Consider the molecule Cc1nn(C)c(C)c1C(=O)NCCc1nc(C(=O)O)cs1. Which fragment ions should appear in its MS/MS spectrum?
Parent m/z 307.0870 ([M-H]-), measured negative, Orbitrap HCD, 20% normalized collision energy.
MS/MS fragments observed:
strong (>30%): 176.082 263.096 [C12H15N4OS-]
medium (5-30%): 56.980 127.033 [C5H7N2S-] 152.082 [C7H10N3O-] 307.087 [C13H15N4O3S-]
weak (<5%): 86.006 [C3H4NS-] 98.006 [C4H4NS-] 188.082 222.070 229.109
